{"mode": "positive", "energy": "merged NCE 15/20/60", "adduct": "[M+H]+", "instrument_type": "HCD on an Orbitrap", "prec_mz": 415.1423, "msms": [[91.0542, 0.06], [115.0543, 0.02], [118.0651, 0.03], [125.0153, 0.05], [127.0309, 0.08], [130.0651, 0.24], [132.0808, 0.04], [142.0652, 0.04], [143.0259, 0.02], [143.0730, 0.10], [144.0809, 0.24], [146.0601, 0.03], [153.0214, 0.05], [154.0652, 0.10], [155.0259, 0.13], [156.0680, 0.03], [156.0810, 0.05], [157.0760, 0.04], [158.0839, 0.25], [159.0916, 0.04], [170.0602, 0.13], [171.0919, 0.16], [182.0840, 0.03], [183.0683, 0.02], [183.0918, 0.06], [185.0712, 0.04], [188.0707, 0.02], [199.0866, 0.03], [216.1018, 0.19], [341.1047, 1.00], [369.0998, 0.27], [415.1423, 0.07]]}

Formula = C22H23ClN2O4
Precursor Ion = C22H24ClN2O4+
Fragments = 369.0998 C20H18ClN2O3+, 341.1047 C19H18ClN2O2+, 216.1018 C13H14NO2+, 171.0919 C11H11N2+, 170.0602 C11H8NO+, 158.0839 C10H10N2+, 144.0809 C10H10N+, 130.0651 C9H8N+
Diagnostic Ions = 130.0651 = indolylmethyl (quinolinium)
Smiles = CCOC(=O)C(Cc1c[nH]c2ccccc12)NC(=O)COc1ccc(Cl)c(C)c1
